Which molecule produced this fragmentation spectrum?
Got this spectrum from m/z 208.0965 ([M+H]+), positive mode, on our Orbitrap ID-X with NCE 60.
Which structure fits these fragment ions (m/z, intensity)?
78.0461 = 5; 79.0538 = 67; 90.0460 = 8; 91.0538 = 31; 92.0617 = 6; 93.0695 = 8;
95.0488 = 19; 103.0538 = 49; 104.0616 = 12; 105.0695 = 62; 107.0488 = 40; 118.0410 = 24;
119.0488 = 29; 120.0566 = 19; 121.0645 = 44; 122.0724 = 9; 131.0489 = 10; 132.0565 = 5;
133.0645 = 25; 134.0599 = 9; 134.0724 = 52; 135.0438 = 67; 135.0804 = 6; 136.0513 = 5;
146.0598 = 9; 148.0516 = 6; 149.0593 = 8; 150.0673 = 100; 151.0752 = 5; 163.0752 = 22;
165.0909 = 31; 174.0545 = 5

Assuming [M+H]+, what neutral mass results? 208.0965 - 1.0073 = 207.0892 Da.
Entry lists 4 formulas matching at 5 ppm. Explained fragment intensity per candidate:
C9H15F2NS -0.5 ppm, 11%
C11H13NO3 -1.5 ppm, 99%
C6H14ClN5O +2.6 ppm, 38%
C5H14N5O2P +3.4 ppm, 64%
Formula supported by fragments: C11H13NO3, -1.5 ppm, RDBE 6.
Diagnostic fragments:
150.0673 C9H10O2+, loss of C2H4NO
135.0438 C8H7O2+, loss of C3H7NO; methylenedioxybenzyl or methoxybenzoyl
134.0724 C9H10O+, loss of C2H4NO2
121.0645 C8H9O+, loss of C3H5NO2; methoxybenzyl
105.0695 C8H9+, loss of C3H5NO3
103.0538 C8H7+, loss of C3H7NO3
79.0538 C6H7+, loss of C5H7NO3
Q: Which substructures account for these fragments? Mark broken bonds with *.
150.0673 *Cc1cc(OC)c(OC)cc1*
135.0438 *c1cc(OC)c(OC)cc1*
Compound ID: Corydaldine; molecular formula C11H13NO3; SMILES C1CNC(=O)c2cc(OC)c(OC)cc21
Producer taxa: Aristolochia littoralis, Aristolochia elegans
